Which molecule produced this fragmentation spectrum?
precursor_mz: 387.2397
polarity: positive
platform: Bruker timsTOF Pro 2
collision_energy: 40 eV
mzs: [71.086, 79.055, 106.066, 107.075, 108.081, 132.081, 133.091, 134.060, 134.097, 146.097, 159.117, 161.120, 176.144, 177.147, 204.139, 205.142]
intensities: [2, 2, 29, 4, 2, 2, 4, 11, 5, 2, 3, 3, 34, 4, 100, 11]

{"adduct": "[M+H]+", "neutral_mass": "386.2318", "precursor_ion": "C21H31N4O3+", "fragments": "204.139 C13H18NO+; 176.144 C12H18N+; 159.117 C12H15+; 134.097 C9H12N+; 134.060 C8H8NO+; 107.075 C7H9N+; 106.066 C7H8N+", "formula": "C21H30N4O3", "rdbe": "9", "groups": "amide; methoxy; aniline nitrogen; benzene ring; pyrrolidine", "smiles": "COC1CC(c2nnc(C)o2)N(C(=O)c2cccc(NC(C)C(C)C)c2C)C1"}
